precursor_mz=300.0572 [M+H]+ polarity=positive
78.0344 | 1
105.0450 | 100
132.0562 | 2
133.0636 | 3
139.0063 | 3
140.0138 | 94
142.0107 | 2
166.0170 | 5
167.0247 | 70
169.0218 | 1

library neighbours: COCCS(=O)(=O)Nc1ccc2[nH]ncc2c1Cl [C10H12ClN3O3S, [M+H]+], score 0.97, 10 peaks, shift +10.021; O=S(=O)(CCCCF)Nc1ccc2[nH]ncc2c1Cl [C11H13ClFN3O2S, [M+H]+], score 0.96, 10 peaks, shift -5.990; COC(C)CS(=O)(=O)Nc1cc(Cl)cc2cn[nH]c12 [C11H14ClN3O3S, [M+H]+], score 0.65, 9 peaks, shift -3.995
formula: C12H14ClN3O2S
fragments: 166.0170 C7H5ClN3+
groups: aniline nitrogen, sulfonamide, benzene ring, pyrazole, aryl chloride
smiles: C(C=C)CCS(=O)(=O)Nc1ccc2[nH]ncc2c1Cl
name: N-(4-chloro-1H-indazol-5-yl)pent-4-ene-1-sulfonamide
instrument: Bruker timsTOF Pro 2
collision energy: 40 eV
ccs: 175.5
